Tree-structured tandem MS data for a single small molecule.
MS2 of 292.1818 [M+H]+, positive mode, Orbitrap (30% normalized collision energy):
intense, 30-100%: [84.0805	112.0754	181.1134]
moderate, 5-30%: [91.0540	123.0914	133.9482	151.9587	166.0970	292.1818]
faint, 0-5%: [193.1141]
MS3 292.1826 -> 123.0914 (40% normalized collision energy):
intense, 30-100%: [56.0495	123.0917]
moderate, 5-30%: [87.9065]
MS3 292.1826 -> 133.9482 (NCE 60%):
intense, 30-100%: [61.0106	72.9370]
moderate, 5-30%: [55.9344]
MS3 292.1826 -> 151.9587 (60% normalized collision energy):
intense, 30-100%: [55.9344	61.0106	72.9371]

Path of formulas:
C16H23FN3O+ -(C9H12FNO)-> C7H11N2+
What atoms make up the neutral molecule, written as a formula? C16H22FN3O. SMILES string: CC1(C(=O)N2CCN(c3ccccc3F)CC2)CCNC1.
